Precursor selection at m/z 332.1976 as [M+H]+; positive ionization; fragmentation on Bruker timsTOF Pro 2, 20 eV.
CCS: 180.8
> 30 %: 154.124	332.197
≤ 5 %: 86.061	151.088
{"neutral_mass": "331.1896", "formula": "C18H25N3O3", "smiles": "CNC(=O)c1cccc(NC(=O)C2COCCN2CC2CCC2)c1"}
